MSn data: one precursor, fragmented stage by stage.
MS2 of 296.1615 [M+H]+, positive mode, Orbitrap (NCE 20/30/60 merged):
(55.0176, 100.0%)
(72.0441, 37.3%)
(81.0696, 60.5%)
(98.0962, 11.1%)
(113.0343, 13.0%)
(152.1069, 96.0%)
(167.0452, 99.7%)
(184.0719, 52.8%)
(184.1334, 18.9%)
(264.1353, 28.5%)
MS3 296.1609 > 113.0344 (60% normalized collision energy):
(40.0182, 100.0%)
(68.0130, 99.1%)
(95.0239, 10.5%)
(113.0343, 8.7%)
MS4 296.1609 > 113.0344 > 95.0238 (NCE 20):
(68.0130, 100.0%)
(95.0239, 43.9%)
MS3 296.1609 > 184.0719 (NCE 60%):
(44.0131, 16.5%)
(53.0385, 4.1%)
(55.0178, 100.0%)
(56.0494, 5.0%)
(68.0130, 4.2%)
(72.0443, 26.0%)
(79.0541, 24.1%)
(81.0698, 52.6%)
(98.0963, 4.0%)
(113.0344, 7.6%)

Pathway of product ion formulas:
C14H22N3O4+ -(C10H17NO2)-> C4H5N2O2+ -(H2O)-> C4H3N2O+
C14H22N3O4+ -(C7H12O)-> C7H10N3O3+
{"formula": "C14H21N3O4", "smiles": "COC1CCCC(NC(=O)CCn2cc[nH]c(=O)c2=O)C1"}
